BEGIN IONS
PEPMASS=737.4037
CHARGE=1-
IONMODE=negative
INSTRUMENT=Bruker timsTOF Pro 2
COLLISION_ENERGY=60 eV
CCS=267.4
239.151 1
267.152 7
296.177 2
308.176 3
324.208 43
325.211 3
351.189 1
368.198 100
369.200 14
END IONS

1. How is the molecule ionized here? [2M-H]-
2. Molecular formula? C21H27N3O3
3. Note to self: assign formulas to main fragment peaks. 368.198 C21H26N3O3-, 324.208 C20H26N3O-, 267.152 C17H19N2O-
4. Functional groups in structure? carboxylic acid; amide; benzene ring; pyrazole
5. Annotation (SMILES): c1cc(C(=O)N(CCC)C2CC2)ccc1-n1nc(C)c(CCC(=O)O)c1C
6. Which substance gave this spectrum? 3-(1-{4-[cyclopropyl(propyl)carbamoyl]phenyl}-3,5-dimethyl-1H-pyrazol-4-yl)propanoic acid
